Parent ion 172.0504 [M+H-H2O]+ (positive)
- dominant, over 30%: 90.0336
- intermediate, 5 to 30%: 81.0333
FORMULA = C9H7N3O2
SMILES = O=C(O)c1ccccc1-n1cncn1
INSTRUMENT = Orbitrap ID-X
COLLISION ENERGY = NCE 60
